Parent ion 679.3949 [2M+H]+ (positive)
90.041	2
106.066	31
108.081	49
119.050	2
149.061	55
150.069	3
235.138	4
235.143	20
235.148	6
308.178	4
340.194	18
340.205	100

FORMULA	C20H25N3O2
PRECURSOR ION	C40H51N6O4+
FRAGMENTS	308.178 C19H22N3O+; 149.061 C9H9O2+; 108.081 C7H10N+; 106.066 C7H8N+
GROUPS	amide, methoxy, tertiary amine, benzene ring, pyridine, piperazine
SMILES	O(C)Cc1cccc(C(=O)N2CCN(C(C)c3cccnc3)CC2)c1
NAME	1-[3-(methoxymethyl)benzoyl]-4-[1-(pyridin-3-yl)ethyl]piperazine
INSTRUMENT	Bruker timsTOF Pro 2
COLLISION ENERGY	20/40/60 eV combined
